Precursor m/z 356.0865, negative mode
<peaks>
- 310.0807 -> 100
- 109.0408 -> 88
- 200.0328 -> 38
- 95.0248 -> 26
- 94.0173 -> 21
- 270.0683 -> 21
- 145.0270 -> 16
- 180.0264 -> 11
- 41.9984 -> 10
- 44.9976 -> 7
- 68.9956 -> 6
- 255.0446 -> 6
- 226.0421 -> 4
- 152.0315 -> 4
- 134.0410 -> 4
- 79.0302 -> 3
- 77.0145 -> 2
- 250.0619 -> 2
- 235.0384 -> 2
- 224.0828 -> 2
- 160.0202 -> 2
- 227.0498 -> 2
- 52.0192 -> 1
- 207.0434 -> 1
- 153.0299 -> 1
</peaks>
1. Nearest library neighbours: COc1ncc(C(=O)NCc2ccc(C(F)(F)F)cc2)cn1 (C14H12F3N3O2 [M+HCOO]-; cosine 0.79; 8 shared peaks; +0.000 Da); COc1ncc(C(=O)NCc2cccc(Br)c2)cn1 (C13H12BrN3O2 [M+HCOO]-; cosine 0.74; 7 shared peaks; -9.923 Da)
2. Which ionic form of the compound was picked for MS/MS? [M+HCOO]-
3. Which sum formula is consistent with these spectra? C14H12F3N3O2
4. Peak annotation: 310.0807 C14H11F3N3O2-; 270.0683 C14H9FN3O2-; 200.0328 C9H5F3NO-; 180.0264 C9H4F2NO-; 145.0270 C7H4F3-; 109.0408 C5H5N2O-; 95.0248 C4H3N2O-; 94.0173 C4H2N2O-
5. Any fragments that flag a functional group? 41.9984 = cyanate
6. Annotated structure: COc1ncc(C(=O)NCc2ccccc2C(F)(F)F)cn1
7. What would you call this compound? 2-METHOXY-N-{[2-(TRIFLUOROMETHYL)PHENYL]METHYL}PYRIMIDINE-5-CARBOXAMIDE
8. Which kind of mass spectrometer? Orbitrap ID-X, MSn scans merged into one pseudo-MS2
9. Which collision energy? stepped or merged NCE 15/20/40/60
